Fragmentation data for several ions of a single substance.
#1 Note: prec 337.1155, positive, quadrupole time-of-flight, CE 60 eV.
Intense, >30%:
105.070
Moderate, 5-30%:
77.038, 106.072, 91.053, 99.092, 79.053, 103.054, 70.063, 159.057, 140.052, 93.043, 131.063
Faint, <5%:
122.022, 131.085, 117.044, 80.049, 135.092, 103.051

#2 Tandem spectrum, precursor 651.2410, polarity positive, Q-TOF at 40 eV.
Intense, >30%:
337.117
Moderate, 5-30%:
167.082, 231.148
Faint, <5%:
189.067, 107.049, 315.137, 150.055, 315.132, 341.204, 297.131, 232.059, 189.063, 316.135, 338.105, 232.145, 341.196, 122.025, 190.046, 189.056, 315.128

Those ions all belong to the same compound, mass 314.1263 from 337.1155 as [M+Na]+; 314.1259 from 651.2410 as [2M+Na]+.
Q: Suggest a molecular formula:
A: C17H18N2O4
Q: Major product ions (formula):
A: from the [2M+Na]+ precursor, 337.117 C17H18N2NaO4+; 167.082 C8H11N2O2+; 150.055 C8H8NO2+; 107.049 C7H7O+
Q: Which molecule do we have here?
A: 3-[(2-ethoxypyridin-3-yl)formamido]-3-phenylpropanoic acid
Q: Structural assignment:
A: CCOc1ncccc1C(=O)NC(CC(=O)O)c1ccccc1
